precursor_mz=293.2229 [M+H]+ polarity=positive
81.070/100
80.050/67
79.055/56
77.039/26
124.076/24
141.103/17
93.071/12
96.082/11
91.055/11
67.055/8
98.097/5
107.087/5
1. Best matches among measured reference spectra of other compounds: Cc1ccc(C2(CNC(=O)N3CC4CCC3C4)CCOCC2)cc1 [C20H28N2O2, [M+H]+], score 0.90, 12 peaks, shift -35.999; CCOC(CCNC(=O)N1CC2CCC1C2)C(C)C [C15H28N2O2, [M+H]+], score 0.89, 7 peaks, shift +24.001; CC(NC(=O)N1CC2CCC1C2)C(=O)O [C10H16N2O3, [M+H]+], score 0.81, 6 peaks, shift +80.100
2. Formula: C17H28N2O2
3. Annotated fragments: 141.103 C7H13N2O+, 124.076 C7H10NO+, 96.082 C6H10N+, 93.071 C7H9+, 81.070 C6H9+, 80.050 C5H6N+, 79.055 C6H7+, 77.039 C6H5+
4. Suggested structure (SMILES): C1(NC(=O)N2CC3CCC2C3)CCOC2(CCCCC2)C1
5. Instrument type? Bruker timsTOF Pro 2
6. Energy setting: 60 eV
7. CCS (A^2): 171.2
